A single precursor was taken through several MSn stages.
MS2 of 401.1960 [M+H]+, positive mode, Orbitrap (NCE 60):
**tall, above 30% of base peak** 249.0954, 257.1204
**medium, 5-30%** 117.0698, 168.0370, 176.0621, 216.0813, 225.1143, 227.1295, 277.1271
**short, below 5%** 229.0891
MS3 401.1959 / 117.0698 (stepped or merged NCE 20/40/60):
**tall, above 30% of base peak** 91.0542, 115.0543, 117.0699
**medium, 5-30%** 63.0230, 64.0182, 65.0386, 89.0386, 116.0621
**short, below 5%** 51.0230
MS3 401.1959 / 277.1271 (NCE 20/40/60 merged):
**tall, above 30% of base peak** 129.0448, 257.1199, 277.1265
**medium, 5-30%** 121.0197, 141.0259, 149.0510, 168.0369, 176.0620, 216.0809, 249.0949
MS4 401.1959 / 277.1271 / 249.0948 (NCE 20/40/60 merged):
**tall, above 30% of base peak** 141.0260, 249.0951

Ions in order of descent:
C22H24F3N4+, minus C13H15F3N4 gives C9H9+
C22H24F3N4+, minus C8H9F gives C14H15F2N4+, minus C2H4 gives C12H11F2N4+
Q: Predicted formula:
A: C22H23F3N4
Q: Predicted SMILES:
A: FC(F)(F)c1c(N2CCC(c3ccccc3)CC2)ccn2c(CC3CC3)nnc12
